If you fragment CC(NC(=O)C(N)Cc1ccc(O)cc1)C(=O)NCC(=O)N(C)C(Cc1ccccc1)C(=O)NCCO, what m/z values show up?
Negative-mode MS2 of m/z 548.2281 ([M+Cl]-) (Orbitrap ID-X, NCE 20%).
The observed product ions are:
major:
512.2490 [C26H34N5O6-]
moderate:
290.1129, 308.1233
minor:
178.0866, 321.1552
